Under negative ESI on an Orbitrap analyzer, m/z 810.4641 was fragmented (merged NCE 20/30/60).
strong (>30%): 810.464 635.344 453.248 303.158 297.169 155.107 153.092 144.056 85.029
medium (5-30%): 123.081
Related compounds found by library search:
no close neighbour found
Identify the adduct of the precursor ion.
[M-H]-
Proposed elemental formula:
C43H65N5O10
Compound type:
Organic oxygen compounds > Organooxygen compounds > Carbohydrates and carbohydrate conjugates
Proposed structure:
n1(CCCCN2C(=O)OC3(C)C(CC)OC(=O)C(C)C(=O)C(C)C(OC4OC(C)CC(N(C)C)C4O)C(C)(OC)CC(C)C(=O)C(C)C23)cnc(-c2cccnc2)c1
What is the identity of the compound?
Telithromycin
